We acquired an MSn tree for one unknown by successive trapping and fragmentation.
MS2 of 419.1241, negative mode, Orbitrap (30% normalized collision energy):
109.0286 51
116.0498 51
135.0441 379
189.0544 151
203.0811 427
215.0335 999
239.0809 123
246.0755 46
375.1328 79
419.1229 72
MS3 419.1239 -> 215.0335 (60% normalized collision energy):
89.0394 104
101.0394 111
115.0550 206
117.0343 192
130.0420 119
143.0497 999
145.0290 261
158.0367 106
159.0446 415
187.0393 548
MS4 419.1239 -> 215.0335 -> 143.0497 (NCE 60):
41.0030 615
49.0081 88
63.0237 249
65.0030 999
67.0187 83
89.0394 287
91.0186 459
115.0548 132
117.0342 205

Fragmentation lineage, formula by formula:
C23H19N2O6- -(C11H12N2O2)-> C12H7O4- -(C2O3)-> C10H7O-
1. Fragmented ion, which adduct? [M-H]-
2. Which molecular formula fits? C23H20N2O6
3. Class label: Organic acids and derivatives / Carboxylic acids and derivatives
4. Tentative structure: Cc1c(CC(=O)NC(Cc2c[nH]c3ccccc23)C(=O)O)c(=O)oc2cc(O)ccc12
5. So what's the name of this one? EiM07-20340
